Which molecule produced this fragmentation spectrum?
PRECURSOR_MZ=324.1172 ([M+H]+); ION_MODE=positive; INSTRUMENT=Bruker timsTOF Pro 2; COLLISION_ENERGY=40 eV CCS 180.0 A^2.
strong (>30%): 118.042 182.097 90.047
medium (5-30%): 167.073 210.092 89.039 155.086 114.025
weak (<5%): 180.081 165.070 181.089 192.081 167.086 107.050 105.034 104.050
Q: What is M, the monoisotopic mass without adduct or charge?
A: 323.1092
Q: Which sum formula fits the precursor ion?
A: C18H18N3OS+
Q: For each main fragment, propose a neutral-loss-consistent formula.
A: 210.092 C14H12NO+; 182.097 C13H12N+; 181.089 C13H11N+; 180.081 C13H10N+; 167.073 C12H9N+; 114.025 C4H6N2S+; 90.047 C7H6+; 89.039 C7H5+
Q: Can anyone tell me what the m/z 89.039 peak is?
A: C7H5+
Q: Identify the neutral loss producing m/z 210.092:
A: C4H6N2S
Q: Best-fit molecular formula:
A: C18H17N3OS
Q: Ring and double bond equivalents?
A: 12
Q: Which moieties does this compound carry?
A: amide; thioether; benzene ring; imidazole
Q: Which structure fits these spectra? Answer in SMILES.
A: Cn1ccnc1SCc1ccc(C(=O)Nc2ccccc2)cc1
Q: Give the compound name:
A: 4-{[(1-methyl-1H-imidazol-2-yl)sulfanyl]methyl}-N-phenylbenzamide
